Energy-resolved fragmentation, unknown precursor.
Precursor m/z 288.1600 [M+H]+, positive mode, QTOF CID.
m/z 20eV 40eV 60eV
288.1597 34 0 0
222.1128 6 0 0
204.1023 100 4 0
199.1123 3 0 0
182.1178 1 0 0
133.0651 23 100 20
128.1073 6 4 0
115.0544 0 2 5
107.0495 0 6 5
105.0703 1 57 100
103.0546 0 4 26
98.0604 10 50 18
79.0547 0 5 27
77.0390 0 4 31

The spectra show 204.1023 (C12H14NO2+) as the strongest signal at low energy, with 105.0703 (C8H9+) taking its place at high energy.
FRAGMENTS: 204.1023 C12H14NO2+, 133.0651 C9H9O+, 105.0703 C8H9+, 103.0546 C8H7+, 98.0604 C5H8NO+, 79.0547 C6H7+, 77.0390 C6H5+
FORMULA: C17H21NO3
SMILES: O=C(C1CCc2ccccc2O1)N1CCOCC12CCC2
